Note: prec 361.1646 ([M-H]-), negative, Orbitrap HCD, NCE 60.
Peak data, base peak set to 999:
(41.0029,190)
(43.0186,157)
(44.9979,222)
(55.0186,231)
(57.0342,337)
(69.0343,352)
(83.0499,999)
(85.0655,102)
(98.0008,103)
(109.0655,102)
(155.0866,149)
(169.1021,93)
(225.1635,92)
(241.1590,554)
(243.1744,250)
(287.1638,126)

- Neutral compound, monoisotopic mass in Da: 362.1729
- Formula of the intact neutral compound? C20H26O6
- Structural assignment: CC1CCC23COC(=O)C2=CC(O)CC3C1(C)CCC1=CC(=O)OC1O
